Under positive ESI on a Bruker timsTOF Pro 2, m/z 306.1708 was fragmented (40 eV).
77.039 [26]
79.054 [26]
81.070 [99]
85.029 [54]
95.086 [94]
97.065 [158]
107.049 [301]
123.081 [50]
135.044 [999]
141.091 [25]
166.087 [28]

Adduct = [M+H]+
Candidate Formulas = C10H20F5N5 (-1.2 ppm), C18H19N5 (-1.7 ppm), C17H23NO4 (+2.7 ppm), C15H28FNS2 (-3.9 ppm); 18 CHNOPSFCl formulas within 10 ppm
Formula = C17H23NO4
Diagnostic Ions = 77.039 = phenyl
Smiles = N(C)(Cc1ccc(C(=O)O)cc1)C(=O)CCC1CCCCO1
